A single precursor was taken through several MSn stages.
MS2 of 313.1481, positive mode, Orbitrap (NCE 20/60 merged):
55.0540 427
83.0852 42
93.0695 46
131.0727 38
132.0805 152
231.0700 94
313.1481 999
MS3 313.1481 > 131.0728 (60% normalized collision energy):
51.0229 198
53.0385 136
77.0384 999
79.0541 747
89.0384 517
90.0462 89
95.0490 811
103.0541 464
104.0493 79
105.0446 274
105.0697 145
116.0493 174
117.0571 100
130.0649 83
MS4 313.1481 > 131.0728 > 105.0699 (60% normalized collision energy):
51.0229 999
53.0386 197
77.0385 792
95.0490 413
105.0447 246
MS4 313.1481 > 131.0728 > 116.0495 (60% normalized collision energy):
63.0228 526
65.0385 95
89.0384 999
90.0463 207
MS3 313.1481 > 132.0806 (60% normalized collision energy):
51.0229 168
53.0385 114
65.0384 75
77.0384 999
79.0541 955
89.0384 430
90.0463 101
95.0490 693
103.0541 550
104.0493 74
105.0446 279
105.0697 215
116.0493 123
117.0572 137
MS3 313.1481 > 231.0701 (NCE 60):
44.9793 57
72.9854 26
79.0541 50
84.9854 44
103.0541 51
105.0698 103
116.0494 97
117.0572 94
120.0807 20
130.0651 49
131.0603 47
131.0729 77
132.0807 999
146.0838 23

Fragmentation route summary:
C17H21N4S+ -(C6H10)-> C11H11N4S+
ADDUCT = [M+H]+
FORMULA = C17H20N4S
SMILES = Cc1cc(C)cc(-c2nnc3sc(C4CCCCC4)nn23)c1
